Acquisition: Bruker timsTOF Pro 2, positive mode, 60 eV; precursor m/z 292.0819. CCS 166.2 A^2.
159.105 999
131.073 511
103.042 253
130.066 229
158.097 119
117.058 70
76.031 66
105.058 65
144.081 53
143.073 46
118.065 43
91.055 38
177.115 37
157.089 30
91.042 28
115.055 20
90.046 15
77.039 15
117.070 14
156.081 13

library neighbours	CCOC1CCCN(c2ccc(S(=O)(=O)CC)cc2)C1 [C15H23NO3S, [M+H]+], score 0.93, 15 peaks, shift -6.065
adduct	[M+H]+
neutral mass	291.0741
formula	C12H15F2NO3S
fragments	159.105 C11H13N+, 158.097 C11H12N+, 131.073 C9H9N+, 130.066 C9H8N+, 103.042 C7H5N+
smiles	c1cc(N2CCCC(O)C2)ccc1S(=O)(=O)C(F)F
